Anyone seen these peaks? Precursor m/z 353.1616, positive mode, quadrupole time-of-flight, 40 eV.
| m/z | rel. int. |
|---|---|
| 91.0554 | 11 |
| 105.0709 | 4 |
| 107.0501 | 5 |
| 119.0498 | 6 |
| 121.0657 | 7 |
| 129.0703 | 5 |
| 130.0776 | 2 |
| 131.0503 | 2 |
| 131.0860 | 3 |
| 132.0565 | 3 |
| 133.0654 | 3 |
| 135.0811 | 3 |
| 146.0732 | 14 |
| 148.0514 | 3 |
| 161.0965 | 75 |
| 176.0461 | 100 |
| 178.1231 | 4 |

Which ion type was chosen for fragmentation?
[M+H]+
Formula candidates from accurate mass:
C8H23ClF2N8O3 (-1.8 ppm), C19H20N4O3 (+2.2 ppm), C17H17FN8 (-4.8 ppm); 57 CHNOPSFCl formulas within 10 ppm
Formula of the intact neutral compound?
C19H20N4O3
Interpreted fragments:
178.1231 C11H16NO+, 176.0461 C8H6N3O2+, 161.0965 C11H13O+, 129.0703 C10H9+, 121.0657 C8H9O+, 119.0498 C8H7O+, 107.0501 C7H7O+, 91.0554 C7H7+
Loss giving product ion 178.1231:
C8H5N3O2
Please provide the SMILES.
COc1ccccc1C1CCCN1C(=O)c1cnc2c(cnn2C)c1O
